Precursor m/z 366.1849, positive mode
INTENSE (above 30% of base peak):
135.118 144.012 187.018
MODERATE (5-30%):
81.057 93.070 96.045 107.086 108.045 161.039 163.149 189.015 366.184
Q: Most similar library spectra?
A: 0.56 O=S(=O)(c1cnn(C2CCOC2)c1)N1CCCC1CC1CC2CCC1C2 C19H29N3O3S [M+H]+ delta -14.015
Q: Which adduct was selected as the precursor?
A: [M+H]+
Q: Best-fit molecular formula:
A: C18H27N3O3S
Q: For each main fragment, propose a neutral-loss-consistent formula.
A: 144.012 C5H6NO2S+, 135.118 C10H15+, 107.086 C8H11+
Q: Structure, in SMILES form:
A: Cn1cc(S(N)(=O)=O)cc1C(=O)NCCC12CC3CC(CC(C3)C1)C2
Q: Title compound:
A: N-[2-(adamantan-1-yl)ethyl]-1-methyl-4-sulfamoyl-1H-pyrrole-2-carboxamide
Q: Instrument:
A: Bruker timsTOF Pro 2
Q: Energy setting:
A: 40 eV
Q: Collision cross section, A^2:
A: 199.3
